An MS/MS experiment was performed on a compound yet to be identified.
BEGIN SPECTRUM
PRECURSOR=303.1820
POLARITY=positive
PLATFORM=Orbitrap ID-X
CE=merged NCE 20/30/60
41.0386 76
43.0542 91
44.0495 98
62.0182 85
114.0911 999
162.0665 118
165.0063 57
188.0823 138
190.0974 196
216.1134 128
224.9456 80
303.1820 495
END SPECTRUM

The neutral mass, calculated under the [M+H]+ assumption, is 303.1820 - 1.0073 = 302.1747 Da.
Searched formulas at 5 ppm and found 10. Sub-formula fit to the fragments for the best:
C8H24ClFN8O +0.5 ppm, 16%
C16H22N4O2 +1.5 ppm, 41%
C11H23ClN8 +4.3 ppm, 19%
Selected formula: C16H22N4O2 (error +1.5 ppm, RDBE 8).
How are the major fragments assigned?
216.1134 C12H14N3O+, loss of C4H9NO
190.0974 C10H12N3O+, loss of C6H11NO
188.0823 C10H10N3O+, loss of C6H13NO
162.0665 C8H8N3O+, loss of C8H15NO
114.0911 C6H12NO+, loss of C10H11N3O
44.0495 C2H6N+, loss of C14H17N3O2
43.0542 C3H7+, loss of C13H16N4O2
41.0386 C3H5+, loss of C13H18N4O2
The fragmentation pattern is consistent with CCn1c(=O)c(NCCNC(=O)C(C)C)nc2ccccc21, formula C16H22N4O2.
